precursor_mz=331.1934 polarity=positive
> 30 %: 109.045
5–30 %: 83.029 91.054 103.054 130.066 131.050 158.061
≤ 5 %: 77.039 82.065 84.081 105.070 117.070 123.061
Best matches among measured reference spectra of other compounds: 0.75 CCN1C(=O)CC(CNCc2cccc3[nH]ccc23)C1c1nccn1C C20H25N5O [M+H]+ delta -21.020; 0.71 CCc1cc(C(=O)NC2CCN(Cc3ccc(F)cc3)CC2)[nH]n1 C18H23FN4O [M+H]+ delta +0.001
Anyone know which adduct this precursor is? [M+H]+
What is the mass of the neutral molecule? 330.1856
Neutral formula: C18H23FN4O
Which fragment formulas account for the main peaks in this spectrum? 130.066 C9H8N+; 117.070 C9H9+; 109.045 C7H6F+; 103.054 C8H7+; 91.054 C7H7+
Which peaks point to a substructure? 109.045 = fluorobenzyl; 91.054 = benzyl/tropylium; 77.039 = phenyl
Assigned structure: c1(CN2CCCN(Cc3nc(C4CC4)no3)CC2)ccc(F)cc1
Which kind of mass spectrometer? Bruker timsTOF Pro 2
Which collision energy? 60 eV
Collision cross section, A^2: 176.3
